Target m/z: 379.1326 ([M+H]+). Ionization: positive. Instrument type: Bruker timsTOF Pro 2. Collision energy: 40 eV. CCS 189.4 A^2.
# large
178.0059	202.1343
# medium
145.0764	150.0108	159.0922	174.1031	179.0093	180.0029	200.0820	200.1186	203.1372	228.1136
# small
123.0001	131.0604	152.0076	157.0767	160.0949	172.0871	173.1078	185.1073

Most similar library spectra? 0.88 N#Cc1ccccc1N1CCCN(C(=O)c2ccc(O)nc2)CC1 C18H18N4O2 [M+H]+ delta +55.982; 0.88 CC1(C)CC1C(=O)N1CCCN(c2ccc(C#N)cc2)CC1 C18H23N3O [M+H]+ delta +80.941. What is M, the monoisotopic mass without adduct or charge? 378.1247. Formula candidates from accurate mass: C21H19ClN4O (+1.5 ppm), C19H23FN2OS2 (+4.6 ppm), C24H15FN4 (-7.3 ppm); 133 CHNOPSFCl formulas within 10 ppm. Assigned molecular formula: C21H19ClN4O. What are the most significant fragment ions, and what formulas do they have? 202.1343 C12H16N3+; 178.0059 C9H5ClNO+; 159.0922 C10H11N2+. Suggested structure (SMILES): c1cc2[nH]c(C(=O)N3CCCN(c4ccccc4C#N)CC3)cc2cc1Cl.
